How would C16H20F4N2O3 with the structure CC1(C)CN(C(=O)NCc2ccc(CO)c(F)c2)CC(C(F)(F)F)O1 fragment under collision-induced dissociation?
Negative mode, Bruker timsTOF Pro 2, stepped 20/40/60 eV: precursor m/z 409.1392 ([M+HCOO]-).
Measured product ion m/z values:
363.1341 100
112.0765 42
182.0803 35
180.0465 6
84.0248 2
